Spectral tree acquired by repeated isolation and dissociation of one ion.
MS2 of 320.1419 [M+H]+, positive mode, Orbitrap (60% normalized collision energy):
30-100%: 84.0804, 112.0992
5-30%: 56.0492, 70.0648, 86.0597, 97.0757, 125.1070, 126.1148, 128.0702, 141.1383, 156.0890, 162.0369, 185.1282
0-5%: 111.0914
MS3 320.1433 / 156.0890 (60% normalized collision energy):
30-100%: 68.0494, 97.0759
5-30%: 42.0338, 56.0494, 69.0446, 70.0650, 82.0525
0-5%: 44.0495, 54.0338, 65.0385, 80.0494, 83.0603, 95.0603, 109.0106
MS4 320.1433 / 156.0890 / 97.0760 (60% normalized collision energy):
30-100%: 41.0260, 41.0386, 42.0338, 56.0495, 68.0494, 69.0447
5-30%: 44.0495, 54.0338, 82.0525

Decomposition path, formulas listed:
C16H22N3O2S+, minus C9H10NS gives C7H12N2O2+, minus C2H3O2 gives C5H9N2+
- What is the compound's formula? C16H21N3O2S
- Structural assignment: CC(c1nc2ccccc2s1)N1CCN(CCC(=O)O)CC1
